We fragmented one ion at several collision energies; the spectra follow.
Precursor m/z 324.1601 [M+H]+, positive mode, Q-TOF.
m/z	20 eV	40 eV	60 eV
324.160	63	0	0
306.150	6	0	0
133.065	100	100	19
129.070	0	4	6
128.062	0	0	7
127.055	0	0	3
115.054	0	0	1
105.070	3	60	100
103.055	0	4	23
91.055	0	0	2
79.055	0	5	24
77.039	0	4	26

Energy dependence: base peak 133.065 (C9H9O+) at low CE -> 105.070 (C8H9+) at high CE.
{"formula": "C20H21NO3", "smiles": "Cc1cccc(C(=O)N2CC(C(=O)O)C(c3ccccc3)C2)c1C"}
